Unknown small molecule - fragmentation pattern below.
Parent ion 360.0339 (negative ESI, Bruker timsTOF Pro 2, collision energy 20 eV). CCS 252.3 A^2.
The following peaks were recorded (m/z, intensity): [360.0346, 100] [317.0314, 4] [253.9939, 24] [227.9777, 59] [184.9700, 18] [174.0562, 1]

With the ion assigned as [M-H]-, the free molecule has mass 360.0339 + 1.0073 = 361.0412.
The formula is C16H16BrN3O2 (-3.9 ppm, RDBE 10).
Assign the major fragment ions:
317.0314 C15H14BrN2O-, loss of isocyanic acid (CHNO)
253.9939 C9H9BrN3O-, loss of C7H6O
227.9777 C7H7BrN3O-, loss of C9H8O
184.9700 C6H6BrN2-, loss of C10H9NO2
Annotated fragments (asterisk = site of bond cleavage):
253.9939 *C(*)CNC(=O)c1[nH]nc(C2CC2)c1Br
227.9777 *NC(=O)c1[nH]nc(C2CC2)c1Br
184.9700 *c1[nH]nc(C2CC2)c1Br
The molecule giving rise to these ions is O=C(NCC1Cc2ccccc2O1)c1[nH]nc(C2CC2)c1Br (C16H16BrN3O2).
Other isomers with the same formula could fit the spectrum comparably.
